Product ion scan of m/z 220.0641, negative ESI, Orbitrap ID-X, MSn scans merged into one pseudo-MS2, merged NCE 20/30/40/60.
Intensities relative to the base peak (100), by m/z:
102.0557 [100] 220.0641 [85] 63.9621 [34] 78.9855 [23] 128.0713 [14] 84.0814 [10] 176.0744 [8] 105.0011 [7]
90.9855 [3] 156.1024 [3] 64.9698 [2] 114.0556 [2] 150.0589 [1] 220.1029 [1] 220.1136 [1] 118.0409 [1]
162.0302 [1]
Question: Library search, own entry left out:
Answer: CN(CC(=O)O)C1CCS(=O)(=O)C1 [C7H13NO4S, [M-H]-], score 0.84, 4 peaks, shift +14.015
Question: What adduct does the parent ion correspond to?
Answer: [M-H]-
Question: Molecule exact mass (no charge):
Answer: 221.0722
Question: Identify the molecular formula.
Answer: C8H15NO4S
Question: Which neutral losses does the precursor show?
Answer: CO2 (carbon dioxide) to 176.0744
Question: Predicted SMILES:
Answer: O=S1(=O)CCN(C(C)(C)C(=O)O)CC1
